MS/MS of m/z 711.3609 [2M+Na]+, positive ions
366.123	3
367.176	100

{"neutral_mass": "344.1848", "formula": "C18H24N4O3", "rdbe": "9", "instrument": "Bruker timsTOF Pro 2", "collision_energy": "20 eV", "ccs": "265.3"}
